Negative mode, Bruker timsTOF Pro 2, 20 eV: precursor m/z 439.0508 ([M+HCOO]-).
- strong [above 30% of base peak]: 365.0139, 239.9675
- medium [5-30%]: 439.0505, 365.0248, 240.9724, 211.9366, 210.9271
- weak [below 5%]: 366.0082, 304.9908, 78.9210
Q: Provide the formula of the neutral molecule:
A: C17H19BrN2O4
Q: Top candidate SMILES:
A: CCOc1cc(C#N)cc(Br)c1OCC(=O)N1CC(O)(C2CC2)C1
